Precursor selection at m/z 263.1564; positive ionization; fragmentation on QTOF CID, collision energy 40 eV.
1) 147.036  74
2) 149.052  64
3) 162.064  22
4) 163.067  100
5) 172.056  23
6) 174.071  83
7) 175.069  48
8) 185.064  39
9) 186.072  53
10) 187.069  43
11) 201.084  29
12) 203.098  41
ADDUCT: [M+H]+
FORMULA: C15H19FN2O
PRECURSOR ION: C15H20FN2O+
FRAGMENTS: 174.071 C11H9FN+; 163.067 C9H8FN2+; 147.036 C8H4FN2+
GROUPS: alcohol, aniline nitrogen, nitrile, benzene ring, pyrrolidine, aryl fluoride
SMILES: CC(C)C1(CO)CCN(c2ccc(F)cc2C#N)C1
